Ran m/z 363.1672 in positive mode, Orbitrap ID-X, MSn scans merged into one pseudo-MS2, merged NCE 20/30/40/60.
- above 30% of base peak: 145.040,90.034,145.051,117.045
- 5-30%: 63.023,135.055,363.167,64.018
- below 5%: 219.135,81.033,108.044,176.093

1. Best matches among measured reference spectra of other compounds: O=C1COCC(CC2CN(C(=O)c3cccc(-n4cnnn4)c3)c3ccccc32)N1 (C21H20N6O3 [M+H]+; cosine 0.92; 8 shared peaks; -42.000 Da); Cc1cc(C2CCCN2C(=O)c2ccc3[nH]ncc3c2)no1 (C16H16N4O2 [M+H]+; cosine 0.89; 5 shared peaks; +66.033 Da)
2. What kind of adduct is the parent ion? [M+H]+
3. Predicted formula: C18H18N8O
4. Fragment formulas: 145.051 C7H5N4+, 145.040 C8H5N2O+, 117.045 C7H5N2+, 64.018 C4H2N+
5. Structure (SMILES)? c1nn(C)c2ncnc(N3CCN(C(=O)c4ccc5nc[nH]c5c4)CC3)c12
